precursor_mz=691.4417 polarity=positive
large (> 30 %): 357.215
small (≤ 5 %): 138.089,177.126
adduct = [2M+Na]+
neutral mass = 334.2256
formula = C19H30N2O3
fragments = 357.215 C19H30N2NaO3+, 138.089 C6H13NNaO+
groups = alcohol; urea; benzene ring; pyrrolidine
smiles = CC(NC(=O)N1CCC(C(C)O)C1)c1ccc(OCC(C)C)cc1
instrument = Bruker timsTOF Pro 2
collision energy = 60 eV
ccs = 268.5
